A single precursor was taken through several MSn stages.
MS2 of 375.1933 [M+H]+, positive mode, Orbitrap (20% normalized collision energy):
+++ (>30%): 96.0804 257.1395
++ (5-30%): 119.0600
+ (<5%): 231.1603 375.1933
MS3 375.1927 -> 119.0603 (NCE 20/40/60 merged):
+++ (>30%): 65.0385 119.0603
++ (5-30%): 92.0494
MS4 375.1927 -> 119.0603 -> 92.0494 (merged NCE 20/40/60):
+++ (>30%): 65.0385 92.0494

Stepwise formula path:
C21H23N6O+ -(C14H16N4O)-> C7H7N2+ -(CHN)-> C6H6N+
{"formula": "C21H22N6O", "class": "N-phenylureas", "smiles": "C(#N)c1ccc(NC(=O)NC2CCN(C)C(c3nc4ccccc4[nH]3)C2)cc1", "name": "Glasdegib"}
